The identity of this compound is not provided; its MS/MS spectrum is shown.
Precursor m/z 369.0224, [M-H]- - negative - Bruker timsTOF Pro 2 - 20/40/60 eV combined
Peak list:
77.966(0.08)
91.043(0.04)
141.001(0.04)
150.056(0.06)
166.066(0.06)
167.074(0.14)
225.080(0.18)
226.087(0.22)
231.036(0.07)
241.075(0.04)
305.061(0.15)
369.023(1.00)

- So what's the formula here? C14H14N2O6S2
- Assigned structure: COC(=O)c1cccc(NS(=O)(=O)c2ccc(S(N)(=O)=O)cc2)c1
